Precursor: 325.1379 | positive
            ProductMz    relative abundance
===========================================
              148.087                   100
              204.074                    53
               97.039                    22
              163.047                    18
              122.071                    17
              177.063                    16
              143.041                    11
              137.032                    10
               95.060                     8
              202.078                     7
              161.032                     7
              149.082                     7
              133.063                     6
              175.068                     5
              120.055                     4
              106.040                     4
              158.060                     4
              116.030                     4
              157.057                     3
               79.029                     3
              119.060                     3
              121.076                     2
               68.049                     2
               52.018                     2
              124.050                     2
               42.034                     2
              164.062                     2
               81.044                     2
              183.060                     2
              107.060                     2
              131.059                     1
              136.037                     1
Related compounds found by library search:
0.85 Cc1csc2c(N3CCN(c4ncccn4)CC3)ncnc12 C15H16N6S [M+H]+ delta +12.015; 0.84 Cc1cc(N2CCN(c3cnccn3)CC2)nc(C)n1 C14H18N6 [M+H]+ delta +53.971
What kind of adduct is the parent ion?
[M+H]+
Which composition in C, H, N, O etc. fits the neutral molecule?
C14H15F3N6
Determine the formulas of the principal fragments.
204.074 C8H9F3N3+; 163.047 C6H6F3N2+; 148.087 C8H10N3+
Degree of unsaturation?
9
Functional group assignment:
piperazine, pyrimidine, trifluoromethyl
Suggested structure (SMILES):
Cc1nc(N2CCN(c3cnccn3)CC2)cc(C(F)(F)F)n1
Instrument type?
Orbitrap ID-X
Collision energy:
NCE 60
